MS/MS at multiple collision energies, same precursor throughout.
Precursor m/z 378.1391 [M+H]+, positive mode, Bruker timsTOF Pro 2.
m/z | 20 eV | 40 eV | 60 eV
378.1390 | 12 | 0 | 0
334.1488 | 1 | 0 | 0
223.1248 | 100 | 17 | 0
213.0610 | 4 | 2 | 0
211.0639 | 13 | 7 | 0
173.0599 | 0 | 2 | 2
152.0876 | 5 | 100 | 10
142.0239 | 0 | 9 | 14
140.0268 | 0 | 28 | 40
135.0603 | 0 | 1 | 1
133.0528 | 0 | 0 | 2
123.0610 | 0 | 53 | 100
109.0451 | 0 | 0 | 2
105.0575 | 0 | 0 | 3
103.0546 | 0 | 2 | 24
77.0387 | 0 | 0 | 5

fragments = 152.0876 C9H11FN+, 123.0610 C8H8F+, 103.0546 C8H7+
formula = C19H21ClFN3O2
smiles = CN(CC(=O)NCCc1ccc(F)cc1)CC(=O)Nc1ccc(Cl)cc1
